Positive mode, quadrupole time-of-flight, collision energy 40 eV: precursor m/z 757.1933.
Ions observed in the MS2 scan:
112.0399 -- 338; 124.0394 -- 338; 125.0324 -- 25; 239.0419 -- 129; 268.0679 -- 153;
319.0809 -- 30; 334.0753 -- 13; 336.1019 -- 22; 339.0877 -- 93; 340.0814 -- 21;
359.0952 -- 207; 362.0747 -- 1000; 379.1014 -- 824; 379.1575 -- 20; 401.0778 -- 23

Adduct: [2M+H]+
Neutral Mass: 378.0940
Formula: C17H13F3N4O3
Rdbe: 12
Groups: amide, benzene ring, furan, pyrazole, trifluoromethyl
Smiles: NC(=O)c1ccc(CNC(=O)c2cccc(-n3ccc(C(F)(F)F)n3)c2)o1
